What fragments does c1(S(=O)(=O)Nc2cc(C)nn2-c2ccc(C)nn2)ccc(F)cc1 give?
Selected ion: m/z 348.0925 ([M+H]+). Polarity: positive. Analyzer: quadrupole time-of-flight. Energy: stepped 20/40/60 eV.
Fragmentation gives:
- high (> 30 %): 189.102, 149.083
- mid (5–30 %): 348.093, 174.078, 148.078, 122.072
- low (≤ 5 %): 188.093, 173.081, 160.088, 147.068, 121.065, 109.064, 95.061, 94.053
